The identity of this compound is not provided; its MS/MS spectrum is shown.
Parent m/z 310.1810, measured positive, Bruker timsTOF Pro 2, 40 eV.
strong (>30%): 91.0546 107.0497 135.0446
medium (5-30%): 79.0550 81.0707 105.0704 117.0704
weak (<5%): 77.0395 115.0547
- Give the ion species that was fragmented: [M+H]+
- Suggest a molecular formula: C20H23NO2
- So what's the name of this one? 4-{[(3-methyl-3-phenylcyclopentyl)amino]methyl}benzoic acid
- What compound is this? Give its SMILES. CC1(c2ccccc2)CCC(NCc2ccc(C(=O)O)cc2)C1
